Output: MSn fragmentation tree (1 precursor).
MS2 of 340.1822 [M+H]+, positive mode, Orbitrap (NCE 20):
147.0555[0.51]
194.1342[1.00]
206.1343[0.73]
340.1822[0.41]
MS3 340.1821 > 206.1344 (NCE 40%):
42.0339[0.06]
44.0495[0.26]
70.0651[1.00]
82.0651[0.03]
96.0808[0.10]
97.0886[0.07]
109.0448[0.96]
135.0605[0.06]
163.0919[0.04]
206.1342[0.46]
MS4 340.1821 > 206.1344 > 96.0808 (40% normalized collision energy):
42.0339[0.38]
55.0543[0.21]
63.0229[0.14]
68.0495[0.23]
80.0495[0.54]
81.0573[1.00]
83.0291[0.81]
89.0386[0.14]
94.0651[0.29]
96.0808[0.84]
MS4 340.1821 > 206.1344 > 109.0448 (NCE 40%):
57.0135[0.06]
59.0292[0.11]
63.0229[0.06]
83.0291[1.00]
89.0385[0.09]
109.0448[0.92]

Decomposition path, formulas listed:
C20H23FN3O+ -(C7H6N2O)-> C13H17FN+ -(C7H7F)-> C6H10N+
C20H23FN3O+ -(C7H6N2O)-> C13H17FN+ -(C6H11N)-> C7H6F+
Formula	C20H22FN3O
Class	Organoheterocyclic compounds > Piperidines > Benzylpiperidines
Smiles	Oc1ccc2nc(CN3CCC(Cc4ccccc4F)CC3)[nH]c2c1
